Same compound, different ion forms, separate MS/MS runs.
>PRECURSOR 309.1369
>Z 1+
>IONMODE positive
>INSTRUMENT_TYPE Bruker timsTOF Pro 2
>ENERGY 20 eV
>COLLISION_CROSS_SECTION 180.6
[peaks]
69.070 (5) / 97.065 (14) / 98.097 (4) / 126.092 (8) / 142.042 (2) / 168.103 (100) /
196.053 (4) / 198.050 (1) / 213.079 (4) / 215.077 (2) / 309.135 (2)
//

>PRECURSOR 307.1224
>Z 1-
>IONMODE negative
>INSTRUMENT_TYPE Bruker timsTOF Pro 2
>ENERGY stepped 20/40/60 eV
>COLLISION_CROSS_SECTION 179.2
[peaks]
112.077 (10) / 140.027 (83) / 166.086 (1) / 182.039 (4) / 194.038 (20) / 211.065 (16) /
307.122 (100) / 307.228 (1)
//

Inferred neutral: 308.1296 from 309.1369 as [M+H]+; 308.1297 from 307.1224 as [M-H]-
Empirical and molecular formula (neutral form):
C16H21ClN2O2
Formula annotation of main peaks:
from the [M+H]+ precursor, 213.079 C10H14ClN2O+; 168.103 C9H14NO2+; 126.092 C7H12NO+; 97.065 C6H9O+; 69.070 C5H9+
Output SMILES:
Cc1ccc(NC(=O)CCNC(=O)C2CCCC2)cc1Cl
